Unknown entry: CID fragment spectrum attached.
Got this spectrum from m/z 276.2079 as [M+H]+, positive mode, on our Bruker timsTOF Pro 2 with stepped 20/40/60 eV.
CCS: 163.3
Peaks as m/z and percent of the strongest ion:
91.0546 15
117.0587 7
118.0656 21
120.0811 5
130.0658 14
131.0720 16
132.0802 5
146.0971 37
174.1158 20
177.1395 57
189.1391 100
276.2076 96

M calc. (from [M+H]+): 276.2079 - 1.0073 = 275.2006 Da
Formula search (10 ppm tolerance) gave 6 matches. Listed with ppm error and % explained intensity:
C13H26FN3O2 -1.0 ppm, 2%
C14H30NO2P -2.9 ppm, 0%
C16H25N3O +3.1 ppm, 91%
C15H30ClNO -3.5 ppm, 0%
C9H22FN9 +8.7 ppm, 72%
C16H25N3O is favoured by the fragmentation data (+3.1 ppm; RDBE 6).
MS2 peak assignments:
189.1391 C12H17N2+, loss of C4H9NO
177.1395 C11H17N2+, loss of C5H9NO
174.1158 C11H14N2+, loss of C5H12NO
146.0971 C10H12N+, loss of C6H14N2O
131.0720 C9H9N+, loss of C7H17N2O
130.0658 C9H8N+, loss of C7H18N2O
118.0656 C8H8N+, loss of C8H18N2O
117.0587 C8H7N+, loss of C8H19N2O
91.0546 C7H7+, loss of C9H19N3O; benzyl/tropylium
Substructures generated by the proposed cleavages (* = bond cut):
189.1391 *Cc1ccccc1N1CCN(C)CC1
177.1395 *c1ccccc1N1CCN(C)CC1
174.1158 *c1ccccc1N1CCN(C)CC1
91.0546 *Cc1ccccc1*
Assigned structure CCCC(=O)NCc1ccccc1N1CCN(C)CC1; molecular formula C16H25N3O.
